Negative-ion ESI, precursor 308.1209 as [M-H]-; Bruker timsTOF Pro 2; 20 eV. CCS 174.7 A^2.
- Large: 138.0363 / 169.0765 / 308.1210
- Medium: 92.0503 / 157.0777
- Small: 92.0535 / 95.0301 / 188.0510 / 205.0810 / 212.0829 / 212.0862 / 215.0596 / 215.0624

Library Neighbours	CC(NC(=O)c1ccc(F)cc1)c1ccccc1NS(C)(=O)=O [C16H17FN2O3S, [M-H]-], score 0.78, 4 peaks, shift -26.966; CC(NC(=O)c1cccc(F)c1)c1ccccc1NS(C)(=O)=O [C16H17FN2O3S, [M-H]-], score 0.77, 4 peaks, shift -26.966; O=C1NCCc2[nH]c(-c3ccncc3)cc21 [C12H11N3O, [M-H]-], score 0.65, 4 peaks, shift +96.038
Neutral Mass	309.1277
Formula	C18H16FN3O
Precursor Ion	C18H15FN3O-
Fragments	215.0624 C12H8FN2O-, 169.0765 C11H9N2-, 157.0777 C10H9N2-, 138.0363 C7H5FNO-, 92.0503 C6H6N-
Smiles	O=C(NCCc1cnn(-c2ccccc2)c1)c1cccc(F)c1
Name	3-fluoro-N-[2-(1-phenyl-1H-pyrazol-4-yl)ethyl]benzamide
